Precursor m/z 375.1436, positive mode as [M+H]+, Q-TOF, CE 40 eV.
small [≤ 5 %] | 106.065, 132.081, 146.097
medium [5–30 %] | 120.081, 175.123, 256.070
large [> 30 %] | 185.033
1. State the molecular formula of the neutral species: C19H17F3N4O
2. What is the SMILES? Fc1cc(-c2noc(CN3CCCC(c4ccncc4)C3)n2)cc(F)c1F
